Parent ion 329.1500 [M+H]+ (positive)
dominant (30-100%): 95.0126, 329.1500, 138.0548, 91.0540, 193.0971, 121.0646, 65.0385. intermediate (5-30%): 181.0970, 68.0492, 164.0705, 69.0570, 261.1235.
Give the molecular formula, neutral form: C18H20N2O4. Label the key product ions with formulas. 138.0548 C7H8NO2+; 95.0126 C5H3O2+; 91.0540 C7H7+. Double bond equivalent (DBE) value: 10. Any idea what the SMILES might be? Cc1ccccc1OCC(=O)N1CCN(C(=O)c2ccco2)CC1. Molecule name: 1-[4-(furan-2-carbonyl)piperazin-1-yl]-2-(2-methylphenoxy)ethanone. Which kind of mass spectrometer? Orbitrap ID-X, MSn scans merged into one pseudo-MS2. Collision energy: merged NCE 20/30/40/60.
